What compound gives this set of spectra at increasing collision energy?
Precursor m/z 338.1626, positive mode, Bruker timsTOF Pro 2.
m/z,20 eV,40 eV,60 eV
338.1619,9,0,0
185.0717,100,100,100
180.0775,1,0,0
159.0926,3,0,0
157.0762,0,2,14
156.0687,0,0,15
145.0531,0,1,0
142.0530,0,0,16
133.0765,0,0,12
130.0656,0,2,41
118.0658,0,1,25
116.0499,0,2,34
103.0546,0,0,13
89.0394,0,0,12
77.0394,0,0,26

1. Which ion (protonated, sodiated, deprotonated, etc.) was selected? [M+H]+
2. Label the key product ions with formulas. 185.0717 C11H9N2O+; 157.0762 C10H9N2+; 156.0687 C10H8N2+; 142.0530 C9H6N2+; 77.0394 C6H5+
3. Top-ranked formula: C18H19N5O2
4. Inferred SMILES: C1(O)CC(NC(=O)c2cnn(-c3ccccc3)c2C)C1n1cccn1
